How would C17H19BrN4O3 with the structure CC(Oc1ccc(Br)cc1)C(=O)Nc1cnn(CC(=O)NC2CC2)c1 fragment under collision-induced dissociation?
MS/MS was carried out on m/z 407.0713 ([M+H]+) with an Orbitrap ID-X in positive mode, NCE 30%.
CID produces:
m/e;Int.;assignment
42.0339;8;C2H4N+
58.0651;21;C3H8N+
70.0650;92;C4H8N+
71.0729;8;C4H9N+
96.0555;9;C4H6N3+
110.0712;10;C5H8N3+
122.0712;22;C6H8N3+
138.0661;13;C6H8N3O+
150.0661;96;C7H8N3O+
151.0739;22;C7H9N3O+
181.1084;13;C8H13N4O+
198.9753;55;C8H8BrO+
207.0878;9;C9H11N4O2+
207.1240;21;C10H15N4O+
236.1267;24;
322.0185;100;C13H13BrN3O2+
